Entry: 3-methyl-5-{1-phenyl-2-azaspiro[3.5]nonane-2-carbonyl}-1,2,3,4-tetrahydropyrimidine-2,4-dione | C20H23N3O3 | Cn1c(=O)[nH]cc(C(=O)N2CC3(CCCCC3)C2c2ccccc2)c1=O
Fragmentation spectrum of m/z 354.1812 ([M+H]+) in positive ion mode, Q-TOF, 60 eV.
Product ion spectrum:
68.997=47.7  91.055=4.9 [C7H7+]  96.008=17.8 [C4H2NO2+]  115.055=2.4 [C9H7+]  117.070=4.9 [C9H9+]  128.062=2.1 [C10H8+]  129.069=2.2 [C10H9+]  153.030=100.0 [C6H5N2O3+]
